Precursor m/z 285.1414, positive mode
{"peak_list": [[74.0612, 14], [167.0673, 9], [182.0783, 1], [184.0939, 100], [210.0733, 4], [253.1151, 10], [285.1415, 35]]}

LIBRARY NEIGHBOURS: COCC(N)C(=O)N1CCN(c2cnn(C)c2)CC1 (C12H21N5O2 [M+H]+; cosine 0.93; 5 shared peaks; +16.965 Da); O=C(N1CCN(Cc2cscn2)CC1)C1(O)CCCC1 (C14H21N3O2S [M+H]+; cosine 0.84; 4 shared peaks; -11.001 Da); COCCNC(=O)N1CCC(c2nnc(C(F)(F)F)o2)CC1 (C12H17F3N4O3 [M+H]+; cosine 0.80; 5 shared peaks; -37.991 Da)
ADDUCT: [M+H]+
NEUTRAL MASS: 284.1336
CANDIDATE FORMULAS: C14H18F2N2O2 (+1.7 ppm), C11H25ClN2O2S (+5.6 ppm), C8H21ClN6O3 (-7.9 ppm); 22 CHNOPSFCl formulas within 10 ppm
FORMULA: C14H18F2N2O2
FRAGMENTS: 253.1151 C13H15F2N2O+; 184.0939 C10H12F2N+; 74.0612 C3H8NO+
NEUTRAL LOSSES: CH4O (methanol) to 253.1151
SMILES: COCC(N)C(=O)N1CCc2c(F)cc(F)cc2C1C
INSTRUMENT: Bruker timsTOF Pro 2
COLLISION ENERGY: 20 eV
CCS: 167.5
